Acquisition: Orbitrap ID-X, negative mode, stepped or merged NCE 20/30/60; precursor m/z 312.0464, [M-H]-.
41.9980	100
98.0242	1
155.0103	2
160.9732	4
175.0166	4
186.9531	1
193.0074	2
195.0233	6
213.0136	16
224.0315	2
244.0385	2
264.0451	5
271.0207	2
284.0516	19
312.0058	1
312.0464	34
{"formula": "C12H9F6NO2", "precursor_ion": "C12H8F6NO2-", "smiles": "CC1NC(=O)OC1c1cc(C(F)(F)F)cc(C(F)(F)F)c1"}
